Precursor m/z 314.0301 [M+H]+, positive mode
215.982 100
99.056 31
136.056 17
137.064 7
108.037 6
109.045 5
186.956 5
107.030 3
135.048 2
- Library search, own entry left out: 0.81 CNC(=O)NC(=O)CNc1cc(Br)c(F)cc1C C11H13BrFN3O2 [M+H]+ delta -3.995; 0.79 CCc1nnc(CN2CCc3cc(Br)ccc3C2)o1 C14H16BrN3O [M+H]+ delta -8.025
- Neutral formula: C12H13BrFN3O
- For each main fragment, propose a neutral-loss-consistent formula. 215.982 C8H8BrFN+, 136.056 C8H7FN+, 99.056 C4H7N2O+
- Any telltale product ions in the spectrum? 109.045 = fluorobenzyl
- What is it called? 5-bromo-N-[(5-ethyl-1,3,4-oxadiazol-2-yl)methyl]-4-fluoro-2-methylaniline
- 2D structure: CCc1nnc(CNc2cc(Br)c(F)cc2C)o1
- Which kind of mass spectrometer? Bruker timsTOF Pro 2
- CE: stepped 20/40/60 eV
- Collision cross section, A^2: 163.3
